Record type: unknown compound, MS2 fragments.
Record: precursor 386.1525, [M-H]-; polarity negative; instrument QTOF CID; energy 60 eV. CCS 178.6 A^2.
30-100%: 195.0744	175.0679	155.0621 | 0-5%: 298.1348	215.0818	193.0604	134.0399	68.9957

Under [M-H]-, neutral M equals 386.1525 + 1.0073 = 387.1598 Da.
98 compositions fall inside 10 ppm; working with C18H24F3N3OS (+1.4 ppm; RDBE 7).
Can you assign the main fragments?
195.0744 C10H9F2N2-, loss of C8H14FNOS
175.0679 C10H8FN2-, loss of C8H15F2NOS
68.9957 CF3-, loss of C17H23N3OS
Structural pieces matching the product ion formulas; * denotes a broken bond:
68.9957 *C(F)(F)F
The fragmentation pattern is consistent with CSC1CCCC(NC(=O)C2CCc3nc(C)nc(C(F)(F)F)c3C2)C1, formula C18H24F3N3OS.
